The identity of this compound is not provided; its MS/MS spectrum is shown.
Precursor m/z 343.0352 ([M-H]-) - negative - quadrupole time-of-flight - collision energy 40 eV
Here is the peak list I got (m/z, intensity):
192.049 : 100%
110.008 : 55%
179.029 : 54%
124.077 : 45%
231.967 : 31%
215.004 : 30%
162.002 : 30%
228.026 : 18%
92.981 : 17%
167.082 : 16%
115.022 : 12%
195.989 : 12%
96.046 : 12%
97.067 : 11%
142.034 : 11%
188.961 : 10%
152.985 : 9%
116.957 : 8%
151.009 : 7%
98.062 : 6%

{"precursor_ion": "C14H16ClN2O2S2-", "formula": "C14H17ClN2O2S2", "smiles": "O=C(NCc1ccc(Cl)s1)C1CSCN1C(=O)C1CCC1"}
